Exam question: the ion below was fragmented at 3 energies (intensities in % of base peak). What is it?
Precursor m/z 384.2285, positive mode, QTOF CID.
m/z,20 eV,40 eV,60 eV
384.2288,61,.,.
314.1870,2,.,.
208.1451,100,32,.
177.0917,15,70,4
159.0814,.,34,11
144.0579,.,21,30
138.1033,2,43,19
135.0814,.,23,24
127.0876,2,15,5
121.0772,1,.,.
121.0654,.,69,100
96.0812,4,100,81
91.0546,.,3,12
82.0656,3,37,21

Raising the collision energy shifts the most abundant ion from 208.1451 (C11H18N3O+) to 121.0654 (C8H9O+).
Adduct	[M+H]+
Formula	C22H29N3O3
Smiles	COc1ccc(CCCC(=O)N2CCC3CCC32c2nnc(C(C)C)o2)cc1
